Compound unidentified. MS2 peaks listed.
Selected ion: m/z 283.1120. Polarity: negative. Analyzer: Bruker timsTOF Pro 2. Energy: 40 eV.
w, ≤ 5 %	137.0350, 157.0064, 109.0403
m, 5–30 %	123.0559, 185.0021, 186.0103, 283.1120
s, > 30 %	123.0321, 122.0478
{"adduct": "[M-H]-", "formula": "C13H20N2O3S", "smiles": "Cc1cc(NS(=O)(=O)CCC2CCCC2)c[nH]c1=O"}
